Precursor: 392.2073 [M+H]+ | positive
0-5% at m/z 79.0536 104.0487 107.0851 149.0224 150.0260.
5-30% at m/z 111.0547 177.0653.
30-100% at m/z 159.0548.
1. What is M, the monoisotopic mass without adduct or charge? 391.2008
2. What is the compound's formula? C22H25N5O2
3. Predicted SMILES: Cc1cnc(OCC23CCCC2CN(C(=O)c2nn(C)c4ccccc24)C3)nc1
4. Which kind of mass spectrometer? Orbitrap ID-X
5. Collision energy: NCE 60
